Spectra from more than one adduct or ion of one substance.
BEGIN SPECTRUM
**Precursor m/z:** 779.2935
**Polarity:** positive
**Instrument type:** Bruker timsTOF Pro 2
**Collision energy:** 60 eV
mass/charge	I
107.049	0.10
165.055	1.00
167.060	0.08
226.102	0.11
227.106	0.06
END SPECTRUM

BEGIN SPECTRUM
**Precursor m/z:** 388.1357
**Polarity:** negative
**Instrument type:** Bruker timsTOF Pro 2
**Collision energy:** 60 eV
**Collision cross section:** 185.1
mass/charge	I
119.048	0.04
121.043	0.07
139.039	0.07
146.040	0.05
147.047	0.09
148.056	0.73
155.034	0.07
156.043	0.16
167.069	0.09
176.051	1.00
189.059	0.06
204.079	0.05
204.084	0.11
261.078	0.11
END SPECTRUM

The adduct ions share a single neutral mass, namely 389.1431 from 779.2935 as [2M+H]+; 389.1430 from 388.1357 as [M-H]-.
1. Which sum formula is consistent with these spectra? C21H21F2NO4
2. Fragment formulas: from the [2M+H]+ precursor, 165.055 C9H9O3+, 107.049 C7H7O+
3. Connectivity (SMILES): CN(Cc1ccc(OCC(=O)O)cc1)C(=O)C1(c2c(F)cccc2F)CCC1
